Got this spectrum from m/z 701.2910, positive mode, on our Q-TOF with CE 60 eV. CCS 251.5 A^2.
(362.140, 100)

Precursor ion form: [2M+Na]+
Monoisotopic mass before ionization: 339.1504
What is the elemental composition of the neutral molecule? C17H25NO4S
Peak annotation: 362.140 C17H25NNaO4S+
